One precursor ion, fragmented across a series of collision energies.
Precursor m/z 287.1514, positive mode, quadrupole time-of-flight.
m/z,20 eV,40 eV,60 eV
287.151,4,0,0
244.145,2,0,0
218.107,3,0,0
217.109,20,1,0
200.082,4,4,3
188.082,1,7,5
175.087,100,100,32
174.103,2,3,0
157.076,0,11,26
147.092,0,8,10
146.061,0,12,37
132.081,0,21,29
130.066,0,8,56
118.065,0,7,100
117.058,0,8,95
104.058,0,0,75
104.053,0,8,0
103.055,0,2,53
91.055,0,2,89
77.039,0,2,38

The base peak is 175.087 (C10H11N2O+) when the collision energy is low and 118.065 (C8H8N+) when it is high.
ADDUCT: [M+H]+
FRAGMENTS: 217.109 C11H13N4O+; 175.087 C10H11N2O+; 157.076 C10H9N2+; 146.061 C9H8NO+; 132.081 C9H10N+; 130.066 C9H8N+; 118.065 C8H8N+; 117.058 C8H7N+
FORMULA: C15H18N4O2
SMILES: CC(C)c1nc(CNc2ccc3c(c2)C(=O)NCC3)no1
